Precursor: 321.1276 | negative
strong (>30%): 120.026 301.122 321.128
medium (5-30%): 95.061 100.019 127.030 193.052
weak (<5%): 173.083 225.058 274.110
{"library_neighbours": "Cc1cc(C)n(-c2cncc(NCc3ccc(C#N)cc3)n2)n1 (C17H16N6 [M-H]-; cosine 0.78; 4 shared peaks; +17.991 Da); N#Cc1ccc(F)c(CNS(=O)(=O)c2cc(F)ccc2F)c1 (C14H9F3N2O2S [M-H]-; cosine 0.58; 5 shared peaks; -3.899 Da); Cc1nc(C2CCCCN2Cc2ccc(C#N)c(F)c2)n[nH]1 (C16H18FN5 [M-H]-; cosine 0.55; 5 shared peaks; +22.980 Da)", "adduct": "[M-H]-", "formula": "C17H15FN6", "precursor_ion": "C17H14FN6-", "fragments": "301.122 C17H13N6-; 274.110 C16H12N5-; 225.058 C12H6FN4-; 173.083 C9H9N4-; 127.030 C8H3N2-; 120.026 C7H3FN-; 100.019 C7H2N-; 95.061 C5H7N2-", "neutral_losses": "FH (hydrogen fluoride) to 301.122", "smiles": "Cc1cc(C)n(-c2cncc(NCc3ccc(C#N)cc3F)n2)n1", "instrument": "Bruker timsTOF Pro 2", "collision_energy": "20 eV", "ccs": "178.4"}
